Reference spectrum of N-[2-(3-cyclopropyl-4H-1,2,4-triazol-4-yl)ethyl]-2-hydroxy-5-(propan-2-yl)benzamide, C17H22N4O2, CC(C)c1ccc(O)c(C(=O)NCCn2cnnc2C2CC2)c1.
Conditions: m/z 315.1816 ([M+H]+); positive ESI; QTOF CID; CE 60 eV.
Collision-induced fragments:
77.039 8
79.054 14
91.054 31
93.033 3
93.070 2
105.070 8
107.049 23
107.086 5
115.054 12
117.070 6
119.049 2
120.057 17
121.029 6
135.081 6
147.044 3
162.092 9
163.076 100
176.072 5
190.087 5
206.118 6
CCS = 179.1
